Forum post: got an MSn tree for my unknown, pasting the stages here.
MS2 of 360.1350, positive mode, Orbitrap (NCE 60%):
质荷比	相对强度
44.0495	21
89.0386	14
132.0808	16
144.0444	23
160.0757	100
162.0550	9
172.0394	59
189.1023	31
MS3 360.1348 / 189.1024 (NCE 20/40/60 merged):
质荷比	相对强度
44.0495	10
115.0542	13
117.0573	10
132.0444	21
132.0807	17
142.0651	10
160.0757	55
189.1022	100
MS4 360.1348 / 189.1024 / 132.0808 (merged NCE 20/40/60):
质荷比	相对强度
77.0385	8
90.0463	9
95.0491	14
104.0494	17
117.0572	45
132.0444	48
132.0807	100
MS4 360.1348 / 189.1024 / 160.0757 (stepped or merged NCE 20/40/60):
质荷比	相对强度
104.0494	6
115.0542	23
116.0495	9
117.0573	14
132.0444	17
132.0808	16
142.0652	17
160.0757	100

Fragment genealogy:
C21H18N3O3+, minus C10H5NO2 gives C11H13N2O+, minus C2H3NO gives C9H10N+
C21H18N3O3+, minus C10H5NO2 gives C11H13N2O+, minus CH3N gives C10H10NO+
Which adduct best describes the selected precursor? [M+H]+. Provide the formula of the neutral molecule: C21H17N3O3. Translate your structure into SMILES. c1cccc2c1NC(=O)C21CCN(C(=O)c2c[nH]c(=O)c3ccccc23)C1.
